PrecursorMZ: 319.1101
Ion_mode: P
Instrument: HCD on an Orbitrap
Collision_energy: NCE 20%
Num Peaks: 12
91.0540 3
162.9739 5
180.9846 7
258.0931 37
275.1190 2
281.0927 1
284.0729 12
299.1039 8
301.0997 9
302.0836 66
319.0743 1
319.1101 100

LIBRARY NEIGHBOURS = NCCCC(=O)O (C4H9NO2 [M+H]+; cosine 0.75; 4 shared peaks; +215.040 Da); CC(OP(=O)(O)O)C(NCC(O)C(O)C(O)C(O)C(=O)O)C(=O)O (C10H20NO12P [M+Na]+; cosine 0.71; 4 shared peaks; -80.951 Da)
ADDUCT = [M+H]+
FORMULA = C16H15FN2O4
SMILES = CC1COc2c(C3(N)CC3)c(F)cc3c(=O)c(C(=O)O)cn1c23
NAME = Pazufloxacin
